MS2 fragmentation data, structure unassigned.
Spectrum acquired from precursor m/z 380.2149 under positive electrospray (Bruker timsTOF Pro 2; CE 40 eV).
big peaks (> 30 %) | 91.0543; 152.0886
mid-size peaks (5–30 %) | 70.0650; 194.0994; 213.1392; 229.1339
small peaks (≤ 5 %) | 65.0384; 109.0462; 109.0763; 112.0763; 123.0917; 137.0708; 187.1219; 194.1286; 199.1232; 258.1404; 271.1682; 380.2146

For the [M+H]+ case the neutral comes to 380.2149 - 1.0073 = 379.2076 Da.
45 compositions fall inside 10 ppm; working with C20H27F2N3O2 (+1.3 ppm; RDBE 8).
Breaking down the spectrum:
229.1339 C14H17N2O+, loss of C6H11F2NO
213.1392 C14H17N2+, loss of C6H11F2NO2
152.0886 C6H12F2NO+, loss of C14H16N2O
91.0543 C7H7+, loss of C13H21F2N3O2; benzyl/tropylium
70.0650 C4H8N+, loss of C16H20F2N2O2
What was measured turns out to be Cc1nn(Cc2ccccc2)c(C)c1C1COCCN1CCOCC(F)F, i.e. C20H27F2N3O2.
